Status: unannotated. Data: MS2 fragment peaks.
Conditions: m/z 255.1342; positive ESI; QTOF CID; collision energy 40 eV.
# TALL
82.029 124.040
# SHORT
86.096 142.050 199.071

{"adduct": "[M+H]+", "formula": "C12H18N2O4", "smiles": "CCC(C)N(CC(=O)O)C(=O)c1c(C)noc1C"}
